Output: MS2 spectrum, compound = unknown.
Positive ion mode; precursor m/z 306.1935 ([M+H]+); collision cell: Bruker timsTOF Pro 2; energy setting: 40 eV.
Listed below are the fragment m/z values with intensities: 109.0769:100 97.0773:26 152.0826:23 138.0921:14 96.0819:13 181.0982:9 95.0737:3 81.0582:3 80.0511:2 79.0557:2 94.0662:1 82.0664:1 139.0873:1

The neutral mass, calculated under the [M+H]+ assumption, is 306.1935 - 1.0073 = 305.1862 Da.
Filtering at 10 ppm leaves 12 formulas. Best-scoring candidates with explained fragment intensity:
C12H24FN5O3 -0.3 ppm, 100%
C13H28N3O3P -2.0 ppm, 89%
C15H23N5O2 +3.4 ppm, 100%
C10H24ClN9 +6.2 ppm, 92%
C12H27N5O2S -7.6 ppm, 84%
Candidate C15H23N5O2 preferred (+3.4 ppm, RDBE 7); candidates such as C12H24FN5O3 achieve the same coverage only with more heteroatom kinds.
Interpretation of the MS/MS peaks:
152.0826 C7H10N3O+, loss of C8H14N2O
138.0921 C8H12NO+, loss of C7H12N4O
109.0769 C6H9N2+, loss of C9H15N3O2
97.0773 C5H9N2+, loss of C10H15N3O2
96.0819 C6H10N+, loss of C9H14N4O2
Which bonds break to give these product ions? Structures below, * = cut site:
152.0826 *C(=O)NCc1c(C)n[nH]c1C
138.0921 *C(CC)c1c(C)noc1C
109.0769 *Cc1c(C)n[nH]c1C
97.0773 *c1c(C)n[nH]c1C
Result: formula C15H23N5O2, SMILES C(C)C(NC(=O)NCc1c(C)n[nH]c1C)c1c(C)noc1C
